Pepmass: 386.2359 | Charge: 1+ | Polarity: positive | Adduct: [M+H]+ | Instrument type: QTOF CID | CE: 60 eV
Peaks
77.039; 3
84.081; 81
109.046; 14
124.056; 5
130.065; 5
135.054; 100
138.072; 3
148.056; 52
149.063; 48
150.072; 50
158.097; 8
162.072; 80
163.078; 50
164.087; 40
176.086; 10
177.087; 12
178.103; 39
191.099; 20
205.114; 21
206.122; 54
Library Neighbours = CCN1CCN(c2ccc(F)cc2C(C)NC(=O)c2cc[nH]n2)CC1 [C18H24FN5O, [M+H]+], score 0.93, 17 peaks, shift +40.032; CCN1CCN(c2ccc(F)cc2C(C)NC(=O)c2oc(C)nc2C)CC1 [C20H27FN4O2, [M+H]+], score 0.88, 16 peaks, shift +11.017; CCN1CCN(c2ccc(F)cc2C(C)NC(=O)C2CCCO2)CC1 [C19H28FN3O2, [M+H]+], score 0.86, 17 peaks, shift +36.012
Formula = C21H28FN5O
Rdbe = 10
Smiles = CCN1CCN(c2ccc(F)cc2C(C)NC(=O)c2n[nH]c3c2CCC3)CC1
